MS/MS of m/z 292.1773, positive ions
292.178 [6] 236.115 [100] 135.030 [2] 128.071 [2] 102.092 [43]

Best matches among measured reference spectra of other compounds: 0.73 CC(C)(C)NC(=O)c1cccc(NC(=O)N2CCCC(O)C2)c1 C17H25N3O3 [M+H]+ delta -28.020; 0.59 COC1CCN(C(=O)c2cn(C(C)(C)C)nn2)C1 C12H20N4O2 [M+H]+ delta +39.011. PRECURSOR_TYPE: [M+H]+. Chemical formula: C14H21N5O2. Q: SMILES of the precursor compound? CC1CN(C(=O)Nc2nn(C(C)(C)C)cc2C#N)CCO1. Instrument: Bruker timsTOF Pro 2. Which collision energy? 20 eV. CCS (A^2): 172.6.
